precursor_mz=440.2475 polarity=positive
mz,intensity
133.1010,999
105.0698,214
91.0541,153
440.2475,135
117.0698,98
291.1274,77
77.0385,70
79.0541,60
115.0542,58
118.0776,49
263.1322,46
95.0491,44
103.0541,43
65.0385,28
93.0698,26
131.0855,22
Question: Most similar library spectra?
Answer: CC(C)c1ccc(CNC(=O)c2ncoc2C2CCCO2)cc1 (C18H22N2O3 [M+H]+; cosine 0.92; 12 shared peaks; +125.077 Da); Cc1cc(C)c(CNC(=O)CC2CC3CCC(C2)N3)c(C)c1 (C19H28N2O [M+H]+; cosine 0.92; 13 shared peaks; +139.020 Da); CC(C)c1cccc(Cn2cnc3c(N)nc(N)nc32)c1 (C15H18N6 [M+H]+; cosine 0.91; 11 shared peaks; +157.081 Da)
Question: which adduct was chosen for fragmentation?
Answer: [M+H]+
Question: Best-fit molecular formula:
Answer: C24H33N5OS
Question: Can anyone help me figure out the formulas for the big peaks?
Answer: 133.1010 C10H13+; 105.0698 C8H9+; 91.0541 C7H7+
Question: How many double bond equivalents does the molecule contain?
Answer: 11
Question: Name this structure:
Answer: 1-[2-(THIOMORPHOLIN-4-YL)PYRIMIDIN-5-YL]-N-[(2,4,6-TRIMETHYLPHENYL)METHYL]PIPERIDINE-4-CARBOXAMIDE
Question: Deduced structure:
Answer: Cc1cc(C)c(CNC(=O)C2CCN(c3cnc(N4CCSCC4)nc3)CC2)c(C)c1
Question: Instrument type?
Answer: Orbitrap ID-X, MSn scans merged into one pseudo-MS2
Question: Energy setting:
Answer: NCE 20/40/45/60 merged
